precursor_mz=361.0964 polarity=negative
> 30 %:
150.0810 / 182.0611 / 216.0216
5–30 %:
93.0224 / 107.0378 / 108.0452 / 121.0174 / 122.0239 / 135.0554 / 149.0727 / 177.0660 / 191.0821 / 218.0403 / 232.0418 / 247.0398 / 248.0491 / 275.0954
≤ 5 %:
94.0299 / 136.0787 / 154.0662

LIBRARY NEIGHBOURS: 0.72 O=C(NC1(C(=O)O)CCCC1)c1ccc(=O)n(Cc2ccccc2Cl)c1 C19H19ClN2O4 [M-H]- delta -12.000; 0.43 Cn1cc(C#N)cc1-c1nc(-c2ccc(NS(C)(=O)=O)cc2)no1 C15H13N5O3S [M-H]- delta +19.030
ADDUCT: [M-H]-
FORMULA: C18H19ClN2O4
PRECURSOR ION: C18H18ClN2O4-
FRAGMENTS: 275.0954 C15H16ClN2O-; 216.0216 C12H7ClNO-; 191.0821 C10H11N2O2-; 182.0611 C12H8NO-; 122.0239 C6H4NO2-
SMILES: C(C)(C)C(NC(=O)c1ccc(=O)n(Cc2ccccc2Cl)c1)C(=O)O
INSTRUMENT: Bruker timsTOF Pro 2
COLLISION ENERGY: 40 eV
CCS: 192.4
